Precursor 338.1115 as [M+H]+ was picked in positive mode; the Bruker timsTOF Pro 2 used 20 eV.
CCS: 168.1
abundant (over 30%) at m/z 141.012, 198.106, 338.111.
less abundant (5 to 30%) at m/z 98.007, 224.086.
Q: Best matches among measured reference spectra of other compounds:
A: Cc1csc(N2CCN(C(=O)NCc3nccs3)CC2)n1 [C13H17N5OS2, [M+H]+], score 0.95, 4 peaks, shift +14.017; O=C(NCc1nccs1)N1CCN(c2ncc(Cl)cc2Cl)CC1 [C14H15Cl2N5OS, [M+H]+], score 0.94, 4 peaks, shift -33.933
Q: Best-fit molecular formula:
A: C14H19N5OS2
Q: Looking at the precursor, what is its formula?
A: C14H20N5OS2+
Q: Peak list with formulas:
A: 224.086 C10H14N3OS+, 198.106 C9H16N3S+, 141.012 C5H5N2OS+, 98.007 C4H4NS+
Q: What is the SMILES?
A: Cc1nc(N2CCN(C(=O)NCc3nccs3)CC2)sc1C
